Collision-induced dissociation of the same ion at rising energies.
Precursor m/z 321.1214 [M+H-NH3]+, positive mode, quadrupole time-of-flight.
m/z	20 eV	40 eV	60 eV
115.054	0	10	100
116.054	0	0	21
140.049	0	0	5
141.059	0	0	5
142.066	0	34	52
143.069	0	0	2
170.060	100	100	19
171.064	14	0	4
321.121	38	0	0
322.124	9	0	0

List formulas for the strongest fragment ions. 170.060 C11H8NO+. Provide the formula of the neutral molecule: C17H18F3N3O. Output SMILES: Cc1ccc2cccc(C(=O)N3CC(N)CCC3C(F)(F)F)c2n1.
